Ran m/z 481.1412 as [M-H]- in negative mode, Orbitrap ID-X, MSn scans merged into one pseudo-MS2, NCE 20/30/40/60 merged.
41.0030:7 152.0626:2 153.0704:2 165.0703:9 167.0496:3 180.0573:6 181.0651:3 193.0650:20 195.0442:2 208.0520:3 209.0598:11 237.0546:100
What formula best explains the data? C28H22N2O6. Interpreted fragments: 237.0546 C15H9O3-; 209.0598 C14H9O2-; 193.0650 C14H9O-; 41.0030 C2HO-. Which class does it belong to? Neoflavonoids / Neoflavones. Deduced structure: O=C(COc1ccc2c(-c3ccccc3)cc(=O)oc2c1)NC(Cc1c[nH]c2ccccc12)C(=O)O.
